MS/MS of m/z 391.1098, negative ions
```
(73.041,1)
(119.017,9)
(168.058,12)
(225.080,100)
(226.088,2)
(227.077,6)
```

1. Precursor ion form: [M+HCOO]-
2. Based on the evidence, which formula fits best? C15H23ClN2O3S
3. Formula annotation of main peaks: 225.080 C11H14ClN2O-; 168.058 C9H11ClN-; 119.017 C4H7O2S-
4. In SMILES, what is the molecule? CC(CS(C)(=O)=O)N(C)C(=O)NCCCc1ccc(Cl)cc1
5. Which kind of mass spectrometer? Bruker timsTOF Pro 2
6. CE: stepped 20/40/60 eV
7. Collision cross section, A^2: 191.7
